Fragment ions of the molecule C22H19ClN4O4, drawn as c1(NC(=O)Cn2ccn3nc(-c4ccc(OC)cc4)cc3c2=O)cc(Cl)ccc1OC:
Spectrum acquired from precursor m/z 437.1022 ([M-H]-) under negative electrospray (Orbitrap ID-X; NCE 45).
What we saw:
239.069 100
167.985 78
240.077 70
254.092 68
